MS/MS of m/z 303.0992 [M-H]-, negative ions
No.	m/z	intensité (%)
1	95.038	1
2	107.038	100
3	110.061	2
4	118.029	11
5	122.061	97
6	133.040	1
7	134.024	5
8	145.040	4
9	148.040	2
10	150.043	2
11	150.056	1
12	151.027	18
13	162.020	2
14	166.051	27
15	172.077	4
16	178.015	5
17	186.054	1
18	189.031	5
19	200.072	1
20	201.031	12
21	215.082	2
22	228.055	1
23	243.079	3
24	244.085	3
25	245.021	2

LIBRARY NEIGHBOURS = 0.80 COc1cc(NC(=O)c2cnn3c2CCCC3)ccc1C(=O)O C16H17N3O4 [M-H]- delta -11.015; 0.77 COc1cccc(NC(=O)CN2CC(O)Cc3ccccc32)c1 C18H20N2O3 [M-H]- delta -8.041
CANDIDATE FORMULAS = C15H16N2O5 (+1.8 ppm), C8H13F5N6O (-2.1 ppm), C13H21O6P (-3.6 ppm), C10H16F4N2O4 (+6.1 ppm); 49 CHNOPSFCl formulas within 10 ppm
FORMULA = C15H16N2O5
PRECURSOR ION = C15H15N2O5-
FRAGMENTS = 201.031 C10H5N2O3-, 166.051 C8H8NO3-, 151.027 C7H5NO3-, 122.061 C7H8NO-, 107.038 C6H5NO-
GROUPS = carboxylic acid, amide, methoxy, benzene ring
SMILES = COc1cc(NC(=O)c2ncoc2C(C)C)ccc1C(=O)O
INSTRUMENT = Bruker timsTOF Pro 2
COLLISION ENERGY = 40 eV
CCS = 174.6
